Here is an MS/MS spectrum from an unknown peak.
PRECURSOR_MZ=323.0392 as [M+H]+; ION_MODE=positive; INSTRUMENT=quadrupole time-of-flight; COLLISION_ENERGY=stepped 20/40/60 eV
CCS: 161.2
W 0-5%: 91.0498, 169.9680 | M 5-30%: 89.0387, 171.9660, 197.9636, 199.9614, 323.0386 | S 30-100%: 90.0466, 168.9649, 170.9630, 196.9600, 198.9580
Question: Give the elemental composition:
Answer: C14H15BrN2O2
Question: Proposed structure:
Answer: Cc1noc(C)c1N(C)C(=O)c1cccc(Br)c1C
